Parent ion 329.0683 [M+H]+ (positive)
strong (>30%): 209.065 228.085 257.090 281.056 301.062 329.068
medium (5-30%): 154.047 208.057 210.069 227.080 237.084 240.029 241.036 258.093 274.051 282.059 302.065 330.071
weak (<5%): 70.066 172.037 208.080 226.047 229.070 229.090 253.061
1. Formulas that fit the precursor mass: C13H11F3N4OS (+1.4 ppm), C12H10F2N4O5 (-2.8 ppm), C10H9F5N4O3 (+4.7 ppm), C13H16F4OS2 (+9.6 ppm), C17H13ClF4 (-9.7 ppm); 92 CHNOPSFCl formulas within 10 ppm
2. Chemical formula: C13H11F3N4OS
3. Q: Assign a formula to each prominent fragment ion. 240.029 C11H8F2NOS+, 208.057 C11H8F2NO+, 154.047 C8H6F2N+
4. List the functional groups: lactam, thioether, benzene ring, trifluoromethyl
5. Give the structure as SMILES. O=C1C(Sc2cnn[nH]2)CCN1c1ccccc1C(F)(F)F
6. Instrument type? Bruker timsTOF Pro 2
7. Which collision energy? 20 eV
8. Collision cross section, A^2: 166.2
